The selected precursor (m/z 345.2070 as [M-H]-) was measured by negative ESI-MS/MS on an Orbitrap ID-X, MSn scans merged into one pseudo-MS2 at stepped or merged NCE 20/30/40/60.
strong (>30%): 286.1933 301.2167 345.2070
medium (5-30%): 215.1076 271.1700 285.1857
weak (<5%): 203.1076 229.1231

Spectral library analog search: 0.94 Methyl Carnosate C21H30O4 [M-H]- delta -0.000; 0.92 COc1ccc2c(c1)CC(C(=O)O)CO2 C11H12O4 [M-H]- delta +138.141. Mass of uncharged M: 346.2144. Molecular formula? C21H30O4. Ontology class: Prenol lipids / Diterpenoids. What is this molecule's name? 12-O-Methylcarnosic acid. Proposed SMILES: COc1c(C(C)C)cc2c(c1O)C1(C(=O)O)CCCC(C)(C)C1CC2.
